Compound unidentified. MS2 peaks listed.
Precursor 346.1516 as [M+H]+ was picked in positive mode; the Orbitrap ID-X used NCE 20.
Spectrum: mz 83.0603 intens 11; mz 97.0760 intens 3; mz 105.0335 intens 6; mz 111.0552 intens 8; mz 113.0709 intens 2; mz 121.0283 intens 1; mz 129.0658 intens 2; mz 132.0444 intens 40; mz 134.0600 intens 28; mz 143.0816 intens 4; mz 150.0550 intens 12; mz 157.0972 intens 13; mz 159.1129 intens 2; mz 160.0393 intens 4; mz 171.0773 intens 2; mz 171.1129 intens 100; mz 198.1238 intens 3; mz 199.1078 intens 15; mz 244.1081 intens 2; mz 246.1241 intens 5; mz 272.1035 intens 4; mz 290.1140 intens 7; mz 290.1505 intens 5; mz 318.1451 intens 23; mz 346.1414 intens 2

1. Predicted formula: C16H19N5O4
2. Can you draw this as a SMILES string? CCOC(=O)N1CCN(C(=O)Cn2nnc3ccccc3c2=O)CC1
